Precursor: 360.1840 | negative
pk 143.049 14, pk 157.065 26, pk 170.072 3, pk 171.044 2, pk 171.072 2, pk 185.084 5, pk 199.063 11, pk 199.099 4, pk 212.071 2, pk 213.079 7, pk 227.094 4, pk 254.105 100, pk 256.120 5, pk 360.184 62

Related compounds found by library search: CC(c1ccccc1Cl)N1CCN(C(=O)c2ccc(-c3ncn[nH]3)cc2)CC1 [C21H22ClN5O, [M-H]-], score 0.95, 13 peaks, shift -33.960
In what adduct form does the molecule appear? [M-H]-
Formula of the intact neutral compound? C21H23N5O
What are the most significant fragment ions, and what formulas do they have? 256.120 C13H14N5O-; 254.105 C13H12N5O-; 227.094 C12H11N4O-; 213.079 C11H9N4O-; 199.063 C10H7N4O-; 185.084 C10H9N4-; 157.065 C11H9O-; 143.049 C10H7O-
Molecular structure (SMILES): Cc1ccccc1CN1CCN(C(=O)c2ccc(-c3ncn[nH]3)cc2)CC1
Instrument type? Bruker timsTOF Pro 2
Energy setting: 40 eV
CCS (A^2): 204.3
